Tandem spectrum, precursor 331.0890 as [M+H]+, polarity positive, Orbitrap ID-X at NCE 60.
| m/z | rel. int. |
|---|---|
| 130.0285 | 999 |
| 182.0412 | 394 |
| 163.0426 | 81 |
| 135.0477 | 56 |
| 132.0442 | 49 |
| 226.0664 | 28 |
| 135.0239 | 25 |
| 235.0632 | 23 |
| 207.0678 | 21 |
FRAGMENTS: 182.0412 C9H6F2NO+; 163.0426 C9H6FNO+; 135.0477 C8H6FN+; 132.0442 C8H6NO+; 130.0285 C8H4NO+
FORMULA: C17H12F2N2O3
RDBE: 12
GROUPS: amide; imide; benzene ring
SMILES: O=C(CN1C(=O)c2ccccc2C(F)(F)C1=O)Nc1ccccc1
